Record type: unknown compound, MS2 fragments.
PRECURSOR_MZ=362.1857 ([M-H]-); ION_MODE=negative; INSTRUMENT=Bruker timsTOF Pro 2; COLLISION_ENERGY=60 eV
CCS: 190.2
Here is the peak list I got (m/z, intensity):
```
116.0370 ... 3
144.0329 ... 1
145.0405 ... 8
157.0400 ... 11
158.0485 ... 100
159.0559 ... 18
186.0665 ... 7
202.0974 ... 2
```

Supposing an [M-H]- ion, M works out to 362.1857 + 1.0073 = 363.1930 Da.
Got 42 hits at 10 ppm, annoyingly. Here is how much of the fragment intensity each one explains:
C17H26ClN7 -2.3 ppm, 100%
C22H25N3O2 -4.7 ppm, 100%
C17H25N5O4 +6.4 ppm, 100%
The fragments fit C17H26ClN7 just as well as C22H25N3O2, but the true formula is C22H25N3O2 (-4.7 ppm, RDBE 12).
Interpretation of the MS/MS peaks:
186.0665 C10H8N3O-, loss of C12H16O
159.0559 C9H7N2O-, loss of C13H17NO
158.0485 C9H6N2O-, loss of C13H18NO
157.0400 C9H5N2O-, loss of C13H19NO
145.0405 C8H5N2O-, loss of C14H19NO
Putative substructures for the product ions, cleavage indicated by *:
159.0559 *Cc1nc2ccccc2c(=O)[nH]1
158.0485 *Cc1nc2ccccc2c(=O)[nH]1
157.0400 *Cc1nc2ccccc2c(=O)[nH]1
145.0405 *c1nc2ccccc2c(=O)[nH]1
Assigned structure CCN(CCCc1ccc2c(c1)CCO2)Cc1nc2ccccc2c(=O)[nH]1; molecular formula C22H25N3O2.
